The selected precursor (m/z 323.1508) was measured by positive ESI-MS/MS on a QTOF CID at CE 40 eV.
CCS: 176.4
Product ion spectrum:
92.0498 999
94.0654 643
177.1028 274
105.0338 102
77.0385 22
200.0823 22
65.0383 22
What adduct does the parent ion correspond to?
[M+H]+
Which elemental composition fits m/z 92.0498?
C6H6N+
Seeing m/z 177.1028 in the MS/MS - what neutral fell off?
C8H6N2O
Peaks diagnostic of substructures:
77.0385 = phenyl
Deduce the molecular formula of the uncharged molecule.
C18H18N4O2
Structural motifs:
tertiary amine, benzene ring, pyridine, morpholine
Enter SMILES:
c1ccc(-c2nc(C3COCCN3Cc3cccnc3)no2)cc1
